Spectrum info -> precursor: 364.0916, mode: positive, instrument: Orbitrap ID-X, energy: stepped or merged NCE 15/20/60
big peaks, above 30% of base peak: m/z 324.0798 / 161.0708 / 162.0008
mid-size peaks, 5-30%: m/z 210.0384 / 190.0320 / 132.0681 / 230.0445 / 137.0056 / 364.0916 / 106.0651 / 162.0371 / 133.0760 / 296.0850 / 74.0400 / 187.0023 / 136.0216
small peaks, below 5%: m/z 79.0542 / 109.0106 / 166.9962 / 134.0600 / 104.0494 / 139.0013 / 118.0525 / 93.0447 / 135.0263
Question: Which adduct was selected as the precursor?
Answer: [M+H]+
Question: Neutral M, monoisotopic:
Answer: 363.0853
Question: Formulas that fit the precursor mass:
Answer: C11H18Cl2F3N5O (+0.8 ppm), C12H23Cl2NO7 (-2.3 ppm), C17H15F2N3O2S (-2.7 ppm); 61 CHNOPSFCl formulas within 5 ppm
Question: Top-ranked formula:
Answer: C17H15F2N3O2S
Question: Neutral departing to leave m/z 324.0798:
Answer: F2H2
Question: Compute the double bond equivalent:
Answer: 11
Question: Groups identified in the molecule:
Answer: amide; thioether; benzene ring; furan; pyrazole
Question: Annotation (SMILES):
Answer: O=C(NCCn1cc(-c2ccoc2)cn1)c1ccccc1SC(F)F
Question: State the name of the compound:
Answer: 2-[(difluoromethyl)sulfanyl]-N-{2-[4-(furan-3-yl)-1H-pyrazol-1-yl]ethyl}benzamide
